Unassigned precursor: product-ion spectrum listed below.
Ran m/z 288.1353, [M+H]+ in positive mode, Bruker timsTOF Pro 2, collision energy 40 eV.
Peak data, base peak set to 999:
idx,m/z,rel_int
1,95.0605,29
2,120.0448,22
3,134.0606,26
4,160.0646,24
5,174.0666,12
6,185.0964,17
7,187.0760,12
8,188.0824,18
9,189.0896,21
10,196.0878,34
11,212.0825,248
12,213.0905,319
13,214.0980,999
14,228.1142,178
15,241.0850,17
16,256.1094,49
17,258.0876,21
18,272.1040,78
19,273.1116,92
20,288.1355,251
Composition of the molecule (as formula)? C15H17N3O3. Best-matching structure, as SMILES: COC(=O)C1CCn2c(nnc2-c2ccccc2OC)C1.
